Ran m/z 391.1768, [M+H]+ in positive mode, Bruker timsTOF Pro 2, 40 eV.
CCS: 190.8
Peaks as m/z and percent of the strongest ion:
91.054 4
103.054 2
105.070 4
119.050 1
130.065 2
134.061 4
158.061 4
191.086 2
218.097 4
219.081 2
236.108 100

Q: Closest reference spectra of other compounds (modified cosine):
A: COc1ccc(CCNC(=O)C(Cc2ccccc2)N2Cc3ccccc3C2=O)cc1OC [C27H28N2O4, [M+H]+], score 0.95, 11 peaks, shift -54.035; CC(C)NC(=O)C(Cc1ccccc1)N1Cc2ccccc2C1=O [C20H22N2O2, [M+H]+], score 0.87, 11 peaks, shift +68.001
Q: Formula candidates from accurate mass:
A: C22H22N4O3 (+0.9 ppm), C17H31ClF3O2P (-1.8 ppm), C19H23F5N2O (-9.0 ppm); 109 CHNOPSFCl formulas within 10 ppm
Q: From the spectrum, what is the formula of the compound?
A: C22H22N4O3
Q: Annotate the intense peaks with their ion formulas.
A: 236.108 C16H14NO+, 218.097 C16H12N+, 158.061 C10H8NO+, 134.061 C8H8NO+, 105.070 C8H9+, 91.054 C7H7+
Q: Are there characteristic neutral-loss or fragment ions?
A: 91.054 = benzyl/tropylium
Q: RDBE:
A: 14
Q: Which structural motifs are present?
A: amide; lactam; benzene ring
Q: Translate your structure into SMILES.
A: C(C)(NC(=O)C(Cc1ccccc1)N1Cc2ccccc2C1=O)c1nc(C)no1
Q: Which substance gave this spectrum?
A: (2R)-N-[1-(3-methyl-1,2,4-oxadiazol-5-yl)ethyl]-2-(1-oxo-2,3-dihydro-1H-isoindol-2-yl)-3-phenylpropanamide
